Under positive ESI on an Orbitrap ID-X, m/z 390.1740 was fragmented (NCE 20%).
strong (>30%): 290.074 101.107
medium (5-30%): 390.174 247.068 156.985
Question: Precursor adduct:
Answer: [M+H]+
Question: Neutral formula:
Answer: C21H25ClFN3O
Question: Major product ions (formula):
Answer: 290.074 C16H14ClFNO+, 156.985 C7H3ClFO+, 101.107 C5H13N2+
Question: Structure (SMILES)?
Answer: Cc1ccc(C(CNC(=O)c2c(F)cccc2Cl)N2CCN(C)CC2)cc1
